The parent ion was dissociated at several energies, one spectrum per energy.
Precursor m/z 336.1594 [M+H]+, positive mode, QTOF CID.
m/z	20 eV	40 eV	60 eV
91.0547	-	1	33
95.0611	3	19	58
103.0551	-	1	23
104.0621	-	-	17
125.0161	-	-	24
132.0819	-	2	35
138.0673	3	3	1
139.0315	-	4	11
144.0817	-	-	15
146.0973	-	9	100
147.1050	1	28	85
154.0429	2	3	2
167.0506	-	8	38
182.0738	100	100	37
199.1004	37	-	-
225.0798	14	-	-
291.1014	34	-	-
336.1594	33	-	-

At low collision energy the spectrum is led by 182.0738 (C10H13ClN+); at high energy, 146.0973 (C10H12N+) takes over.
1. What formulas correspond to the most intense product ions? 291.1014 C14H16ClN4O+, 225.0798 C11H14ClN2O+, 199.1004 C10H16ClN2+, 182.0738 C10H13ClN+, 147.1050 C10H13N+, 146.0973 C10H12N+, 144.0817 C10H10N+, 139.0315 C8H8Cl+
2. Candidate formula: C16H22ClN5O
3. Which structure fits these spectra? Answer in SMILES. CN(C)CC(NC(=O)NCc1ccnn1C)c1ccc(Cl)cc1
4. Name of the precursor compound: 1-[1-(4-chlorophenyl)-2-(dimethylamino)ethyl]-3-[(1-methyl-1H-pyrazol-5-yl)methyl]urea
